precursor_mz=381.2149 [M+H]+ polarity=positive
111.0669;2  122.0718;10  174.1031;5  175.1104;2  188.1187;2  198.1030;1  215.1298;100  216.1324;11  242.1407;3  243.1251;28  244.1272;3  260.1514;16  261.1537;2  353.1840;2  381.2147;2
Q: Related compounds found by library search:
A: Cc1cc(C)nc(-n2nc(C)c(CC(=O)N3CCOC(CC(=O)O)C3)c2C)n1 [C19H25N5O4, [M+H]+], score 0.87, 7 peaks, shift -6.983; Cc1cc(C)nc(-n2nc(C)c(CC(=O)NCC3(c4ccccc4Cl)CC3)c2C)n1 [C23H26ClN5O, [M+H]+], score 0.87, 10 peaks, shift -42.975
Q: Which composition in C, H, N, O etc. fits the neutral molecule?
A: C19H24N8O
Q: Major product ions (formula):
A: 260.1514 C13H18N5O+; 243.1251 C13H15N4O+; 215.1298 C12H15N4+; 174.1031 C10H12N3+; 122.0718 C6H8N3+
Q: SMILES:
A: Cc1cc(C)nc(-n2nc(C)c(CC(=O)NC3(c4nnc[nH]4)CCC3)c2C)n1
Q: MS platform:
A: Bruker timsTOF Pro 2
Q: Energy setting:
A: 40 eV
Q: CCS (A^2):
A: 200.3
